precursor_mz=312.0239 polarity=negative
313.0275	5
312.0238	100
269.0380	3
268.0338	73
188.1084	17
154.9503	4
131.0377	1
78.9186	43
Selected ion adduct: [M-H]-
Which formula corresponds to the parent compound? C13H16BrNO3
Write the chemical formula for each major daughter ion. 268.0338 C12H15BrNO-; 188.1084 C12H14NO-; 78.9186 Br-
Neutral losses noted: CO2 (carbon dioxide) to 268.0338
Structure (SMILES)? CC(C)CC(NC(=O)c1cccc(Br)c1)C(=O)O
Instrument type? Bruker timsTOF Pro 2
Collision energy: 20 eV
Collision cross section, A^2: 242.6
